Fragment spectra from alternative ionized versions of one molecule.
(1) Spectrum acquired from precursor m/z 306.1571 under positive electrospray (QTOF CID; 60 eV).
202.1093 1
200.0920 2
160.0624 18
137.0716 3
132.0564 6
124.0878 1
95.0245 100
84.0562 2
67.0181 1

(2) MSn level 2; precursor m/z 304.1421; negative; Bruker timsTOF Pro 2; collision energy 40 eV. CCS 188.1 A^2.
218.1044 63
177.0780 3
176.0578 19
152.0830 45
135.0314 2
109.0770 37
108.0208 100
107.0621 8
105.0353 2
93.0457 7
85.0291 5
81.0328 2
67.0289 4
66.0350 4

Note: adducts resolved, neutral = 305.1498 from 306.1571 as [M+H]+, 305.1494 from 304.1421 as [M-H]-.
{"formula": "C14H19N5O3", "fragments": "from the [M-H]- precursor, 218.1044 C10H12N5O-, 176.0578 C7H6N5O-, 152.0830 C7H10N3O-, 109.0770 C6H9N2-, 108.0208 C4H2N3O-", "smiles": "CC(C)n1ccc(C(=O)Nc2ccn(C(C)(C)C(=O)O)n2)n1", "name": "2-methyl-2-{3-[1-(propan-2-yl)-1H-pyrazole-3-amido]-1H-pyrazol-1-yl}propanoic acid"}
